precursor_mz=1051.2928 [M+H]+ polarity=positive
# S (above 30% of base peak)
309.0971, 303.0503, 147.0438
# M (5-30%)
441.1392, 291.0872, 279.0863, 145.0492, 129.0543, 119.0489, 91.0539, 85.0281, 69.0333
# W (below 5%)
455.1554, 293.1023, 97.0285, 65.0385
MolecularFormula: C47H54O27. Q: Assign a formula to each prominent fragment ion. 309.0971 C15H17O7+; 303.0503 C15H11O7+; 147.0438 C9H7O2+. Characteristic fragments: 147.0438 = coumaroyl acylium; 91.0539 = benzyl/tropylium. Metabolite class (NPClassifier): Shikimates and Phenylpropanoids > Flavonoids. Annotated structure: CC1OC(OCC2OC(Oc3c(-c4ccc(O)c(O)c4)oc4cc(O)cc(O)c4c3=O)C(OC(=O)C=Cc3ccc(O)cc3)C(OC3OCC(O)C(O)C3O)C2O)C(O)C(OC2OC(CO)C(O)C(O)C2O)C1O. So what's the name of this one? Camelliquercetiside A. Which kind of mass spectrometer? Orbitrap ID-X. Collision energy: NCE 15/20/60 merged.
